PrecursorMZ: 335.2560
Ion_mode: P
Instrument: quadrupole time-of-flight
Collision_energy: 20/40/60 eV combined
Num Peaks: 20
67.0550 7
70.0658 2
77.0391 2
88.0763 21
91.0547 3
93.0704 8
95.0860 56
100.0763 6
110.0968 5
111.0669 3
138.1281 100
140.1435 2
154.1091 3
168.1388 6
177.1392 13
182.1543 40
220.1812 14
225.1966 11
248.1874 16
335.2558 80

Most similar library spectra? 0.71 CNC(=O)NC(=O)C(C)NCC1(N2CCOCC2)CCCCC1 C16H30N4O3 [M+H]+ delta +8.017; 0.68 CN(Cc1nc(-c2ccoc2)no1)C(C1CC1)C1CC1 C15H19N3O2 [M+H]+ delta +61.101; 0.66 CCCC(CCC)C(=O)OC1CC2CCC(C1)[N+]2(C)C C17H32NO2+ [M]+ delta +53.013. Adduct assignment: [M+H]+. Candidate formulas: C14H31FN6O2 (-1.6 ppm), C17H30N6O (+1.8 ppm), C16H35ClN4O (-3.6 ppm), C14H34N6OS (-8.2 ppm), C18H35FO4 (-9.6 ppm); 14 CHNOPSFCl formulas within 10 ppm. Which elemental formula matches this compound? C17H30N6O. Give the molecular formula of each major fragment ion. 182.1543 C11H20NO+, 138.1281 C9H16N+, 95.0860 C7H11+. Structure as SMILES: CC(NCC1(N2CCOCC2)CCCCC1)c1nnnn1C1CC1.
